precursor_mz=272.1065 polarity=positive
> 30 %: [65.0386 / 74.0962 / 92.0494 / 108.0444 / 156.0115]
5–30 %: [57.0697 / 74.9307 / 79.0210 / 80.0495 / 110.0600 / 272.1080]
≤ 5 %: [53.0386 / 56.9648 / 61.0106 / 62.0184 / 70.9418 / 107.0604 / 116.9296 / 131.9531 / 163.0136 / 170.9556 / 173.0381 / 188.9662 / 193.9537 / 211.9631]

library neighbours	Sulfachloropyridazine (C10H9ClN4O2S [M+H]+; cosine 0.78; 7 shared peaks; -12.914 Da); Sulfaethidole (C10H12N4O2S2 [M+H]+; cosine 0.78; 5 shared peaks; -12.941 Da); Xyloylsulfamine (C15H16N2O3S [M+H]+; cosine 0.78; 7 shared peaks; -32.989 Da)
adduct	[M+H]+
candidate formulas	C11H17N3O3S (+0.6 ppm), C10H19ClFNO4 (+2.1 ppm), C14H13F4N (+3.0 ppm), C8H18FN3O4S (-3.6 ppm); 14 CHNOPSFCl formulas within 5 ppm
formula	C11H17N3O3S
fragments	156.0115 C6H6NO2S+, 92.0494 C6H6N+, 74.0962 C4H12N+
class	Benzenoids > Benzene and substituted derivatives > Benzenesulfonamides
smiles	CCCCNC(=O)NS(=O)(=O)c1ccc(N)cc1
name	Carbutamide
instrument	Orbitrap ID-X, MSn scans merged into one pseudo-MS2
collision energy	NCE 15/20/40/60 merged
